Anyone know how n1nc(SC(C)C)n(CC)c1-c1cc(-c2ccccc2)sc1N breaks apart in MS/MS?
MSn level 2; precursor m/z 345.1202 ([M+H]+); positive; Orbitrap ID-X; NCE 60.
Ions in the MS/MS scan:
**SMALL, below 5%** 174.0370
**MEDIUM, 5-30%** 75.0010, 103.0322, 189.0478, 199.0321, 200.0400, 201.0479, 213.0480, 275.0417, 303.0729
**LARGE, above 30% of base peak** 242.0617, 274.0339
